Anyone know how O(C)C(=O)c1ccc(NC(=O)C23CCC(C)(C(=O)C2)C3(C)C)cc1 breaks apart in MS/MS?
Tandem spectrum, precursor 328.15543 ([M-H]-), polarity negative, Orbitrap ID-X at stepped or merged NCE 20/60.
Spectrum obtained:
0-5%: 91.04245 [C6H5N-], 149.09688 [C10H13O-]. 5-30%: 135.03224 [C7H5NO2-], 151.11242 [C10H15O-]. 30-100%: 328.15544 [C19H22NO4-], 150.05569 [C8H8NO2-].
